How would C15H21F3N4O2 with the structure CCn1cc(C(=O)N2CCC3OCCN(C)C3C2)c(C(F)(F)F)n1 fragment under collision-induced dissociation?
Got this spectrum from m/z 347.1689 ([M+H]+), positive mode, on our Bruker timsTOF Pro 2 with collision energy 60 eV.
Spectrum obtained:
|n|Peak m/z|Int.|ion|
|---:|---:|---:|---:|
|1|191.044|15|C7H6F3N2O+|
|2|163.012|100|C5H2F3N2O+|
|3|143.006|10||
|4|115.995|2||
|5|87.004|6||
CCS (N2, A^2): 179.9
